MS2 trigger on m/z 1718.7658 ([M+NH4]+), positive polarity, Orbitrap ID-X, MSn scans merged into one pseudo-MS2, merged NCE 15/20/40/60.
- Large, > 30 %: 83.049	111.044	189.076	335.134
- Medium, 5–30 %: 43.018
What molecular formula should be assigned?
C77H120O41
In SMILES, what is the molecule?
CC(=O)OC1C(C)OC(OC(=O)C23CCC(C)(C)CC2C2=CCC4C5(C)CCC(OC6OC(C(=O)O)C(O)C(OC7OCC(O)C(O)C7O)C6OC6OC(CO)C(O)C(O)C6O)C(C)(C=O)C5CCC4(C)C2(C)CC3)C(OC2OC(C)C(OC3OCC(O)C(OC4OCC(O)C(O)C4O)C3O)C(OC3OC(CO)C(O)C(O)C3O)C2O)C1O
